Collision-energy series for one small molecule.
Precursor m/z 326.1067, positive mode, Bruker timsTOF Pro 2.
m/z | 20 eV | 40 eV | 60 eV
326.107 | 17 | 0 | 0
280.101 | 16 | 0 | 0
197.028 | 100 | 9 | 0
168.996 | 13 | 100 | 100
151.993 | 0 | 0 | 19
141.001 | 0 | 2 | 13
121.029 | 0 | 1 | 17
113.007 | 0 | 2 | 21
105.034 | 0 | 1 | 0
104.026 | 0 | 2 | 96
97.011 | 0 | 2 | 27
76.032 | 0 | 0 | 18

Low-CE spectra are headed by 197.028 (C9H9O3S+); high-CE spectra are headed by 168.996 (C7H5O3S+).
{"adduct": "[M+H]+", "fragments": "280.101 C14H18NO3S+, 197.028 C9H9O3S+, 168.996 C7H5O3S+, 151.993 C7H4O2S+, 141.001 C6H5O2S+, 121.029 C7H5O2+, 113.007 C5H5OS+, 104.026 C7H4O+", "formula": "C15H19NO5S", "smiles": "CCS(=O)(=O)c1ccccc1C(=O)N1CCC(C)(C(=O)O)C1", "name": "1-[2-(ethanesulfonyl)benzoyl]-3-methylpyrrolidine-3-carboxylic acid"}
